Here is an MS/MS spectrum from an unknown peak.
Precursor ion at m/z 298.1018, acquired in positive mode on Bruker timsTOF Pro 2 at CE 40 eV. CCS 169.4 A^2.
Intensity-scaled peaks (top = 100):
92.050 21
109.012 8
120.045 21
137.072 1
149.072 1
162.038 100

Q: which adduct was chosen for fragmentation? [M+H]+
Which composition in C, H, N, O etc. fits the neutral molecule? C16H15N3OS
Structural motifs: amide, benzene ring, pyridine, thiazole
SMILES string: Cc1ncccc1C(=O)NCCc1nc2ccccc2s1
